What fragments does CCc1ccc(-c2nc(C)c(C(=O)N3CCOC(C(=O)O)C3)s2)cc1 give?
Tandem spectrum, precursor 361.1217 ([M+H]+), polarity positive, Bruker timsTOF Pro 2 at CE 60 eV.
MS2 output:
tall, >30%:
132.0816, 149.0427
medium, 5-30%:
117.0581, 134.0192, 188.0541 [C11H10NS+], 189.0615 [C11H11NS+], 202.0691 [C12H12NS+], 203.0767 [C12H13NS+], 204.0847 [C12H14NS+], 229.0800 [C13H13N2S+], 230.0638 [C13H12NOS+]
short, <5%:
176.0536 [C10H10NS+], 217.0927
Ion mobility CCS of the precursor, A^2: 187.7
